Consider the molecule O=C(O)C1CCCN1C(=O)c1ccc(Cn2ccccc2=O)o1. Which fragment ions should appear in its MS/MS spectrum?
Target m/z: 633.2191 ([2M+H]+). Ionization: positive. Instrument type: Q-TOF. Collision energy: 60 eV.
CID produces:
70.066 6 C4H8N+
96.045 6 C5H6NO+
121.076 2
149.108 100
178.087 11 C10H12NO2+
194.082 4 C10H12NO3+
222.074 11 C11H12NO4+
Collision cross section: 233.1
